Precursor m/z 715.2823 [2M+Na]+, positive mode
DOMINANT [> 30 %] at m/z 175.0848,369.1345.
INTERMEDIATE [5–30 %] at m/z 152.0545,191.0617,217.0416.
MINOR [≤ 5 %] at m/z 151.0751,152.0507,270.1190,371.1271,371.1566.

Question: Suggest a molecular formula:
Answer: C17H22N4O2S
Question: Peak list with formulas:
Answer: 191.0617 C8H12N2NaS+; 175.0848 C8H12N2NaO+
Question: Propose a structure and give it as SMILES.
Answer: COc1nc(C)ccc1CNC(=O)NC(c1ncc(C)s1)C1CC1
Question: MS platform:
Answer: Bruker timsTOF Pro 2
Question: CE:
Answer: 60 eV
Question: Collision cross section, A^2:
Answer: 266.4
